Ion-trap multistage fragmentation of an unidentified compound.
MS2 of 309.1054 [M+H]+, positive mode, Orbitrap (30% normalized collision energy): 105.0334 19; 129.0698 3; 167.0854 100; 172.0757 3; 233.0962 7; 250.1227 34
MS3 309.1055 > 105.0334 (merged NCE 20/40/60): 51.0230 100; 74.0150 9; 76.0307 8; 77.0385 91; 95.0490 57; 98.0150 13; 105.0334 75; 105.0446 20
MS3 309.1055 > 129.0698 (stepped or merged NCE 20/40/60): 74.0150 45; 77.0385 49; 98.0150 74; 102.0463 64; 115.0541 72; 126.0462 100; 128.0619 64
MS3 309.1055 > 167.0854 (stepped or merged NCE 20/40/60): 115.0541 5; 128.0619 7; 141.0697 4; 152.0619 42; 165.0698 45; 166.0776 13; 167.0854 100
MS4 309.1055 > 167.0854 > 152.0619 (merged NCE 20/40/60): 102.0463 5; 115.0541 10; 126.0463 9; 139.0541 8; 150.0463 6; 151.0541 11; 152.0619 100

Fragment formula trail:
C18H17N2OS+ -(C11H12N2S)-> C7H5O+
C18H17N2OS+ -(C8H8N2OS)-> C10H9+
Formula: C18H16N2OS
Smiles: CC1=C(C(=O)c2ccccc2)C(c2ccccc2)NC(=S)N1
